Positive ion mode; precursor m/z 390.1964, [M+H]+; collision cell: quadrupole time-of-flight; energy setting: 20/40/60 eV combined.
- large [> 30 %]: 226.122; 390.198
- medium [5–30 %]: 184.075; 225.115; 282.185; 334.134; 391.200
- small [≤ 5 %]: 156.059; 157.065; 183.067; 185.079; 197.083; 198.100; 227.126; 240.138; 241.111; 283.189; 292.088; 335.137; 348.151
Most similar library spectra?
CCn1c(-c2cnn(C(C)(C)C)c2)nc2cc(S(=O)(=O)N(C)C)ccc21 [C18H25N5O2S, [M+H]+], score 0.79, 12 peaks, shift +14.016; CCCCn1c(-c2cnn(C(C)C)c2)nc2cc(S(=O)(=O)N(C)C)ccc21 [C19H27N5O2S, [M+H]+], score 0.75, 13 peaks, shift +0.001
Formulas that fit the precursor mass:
C19H27N5O2S (+1.5 ppm), C13H29F2N5O4S (-4.4 ppm), C19H24FN5O3 (+7.2 ppm), C19H32FNO2S2 (+8.4 ppm); 76 CHNOPSFCl formulas within 10 ppm
Formula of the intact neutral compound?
C19H27N5O2S
Fragment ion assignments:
334.134 C15H20N5O2S+; 292.088 C12H14N5O2S+; 225.115 C13H13N4+
Which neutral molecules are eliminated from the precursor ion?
C4H8 (butene) to 334.134
Proposed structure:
CCCCn1c(-c2cnn(CCC)c2)nc2cc(S(=O)(=O)N(C)C)ccc21
